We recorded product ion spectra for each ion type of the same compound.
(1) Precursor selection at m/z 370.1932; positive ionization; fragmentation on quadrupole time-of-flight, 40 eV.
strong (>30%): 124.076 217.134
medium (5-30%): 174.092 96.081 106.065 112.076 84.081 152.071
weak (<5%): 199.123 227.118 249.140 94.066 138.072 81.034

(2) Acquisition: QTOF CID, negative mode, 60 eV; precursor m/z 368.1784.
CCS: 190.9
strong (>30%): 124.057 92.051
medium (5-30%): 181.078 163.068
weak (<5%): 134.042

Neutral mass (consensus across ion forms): 369.1859 from 370.1932 as [M+H]+, 369.1857 from 368.1784 as [M-H]-
1. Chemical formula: C21H24FN3O2
2. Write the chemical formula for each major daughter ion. from the [M-H]- precursor, 181.078 C9H10FN2O-; 163.068 C9H8FN2-; 134.042 C8H5FN-; 124.057 C7H7FN-
3. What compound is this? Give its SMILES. Cc1ccc(F)cc1NC(=O)CN1CCC(C(=O)Nc2ccccc2)CC1
